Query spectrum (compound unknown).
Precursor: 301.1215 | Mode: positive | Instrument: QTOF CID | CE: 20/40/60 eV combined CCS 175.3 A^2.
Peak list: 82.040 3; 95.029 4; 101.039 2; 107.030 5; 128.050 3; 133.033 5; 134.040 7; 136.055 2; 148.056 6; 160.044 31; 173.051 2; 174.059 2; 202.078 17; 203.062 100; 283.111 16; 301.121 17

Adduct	[M+H]+
Formula	C14H13FN6O
Groups	amide; benzene ring; pyrazole; aryl fluoride
Smiles	N(Cc1nnc[nH]1)C(=O)c1cc(C)n(-c2cccc(F)c2)n1
Name	1-(3-fluorophenyl)-5-methyl-N-[(4H-1,2,4-triazol-3-yl)methyl]-1H-pyrazole-3-carboxamide
